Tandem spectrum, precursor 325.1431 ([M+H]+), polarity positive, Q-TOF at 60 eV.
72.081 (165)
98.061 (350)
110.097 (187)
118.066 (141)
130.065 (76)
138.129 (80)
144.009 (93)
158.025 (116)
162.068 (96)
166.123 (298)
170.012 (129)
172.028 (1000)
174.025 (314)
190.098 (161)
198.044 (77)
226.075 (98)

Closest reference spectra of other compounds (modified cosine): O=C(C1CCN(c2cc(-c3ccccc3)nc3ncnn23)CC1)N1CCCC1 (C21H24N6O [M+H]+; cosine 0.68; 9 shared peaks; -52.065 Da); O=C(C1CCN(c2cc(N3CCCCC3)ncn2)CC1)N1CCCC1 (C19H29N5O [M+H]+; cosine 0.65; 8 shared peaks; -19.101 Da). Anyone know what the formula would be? C15H21ClN4O2. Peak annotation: 172.028 C6H7ClN3O+; 166.123 C10H16NO+; 110.097 C7H12N+; 98.061 C5H8NO+; 72.081 C4H10N+. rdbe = 7. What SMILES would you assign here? Cn1ncc(N2CCC(C(=O)N3CCCC3)CC2)c(Cl)c1=O.
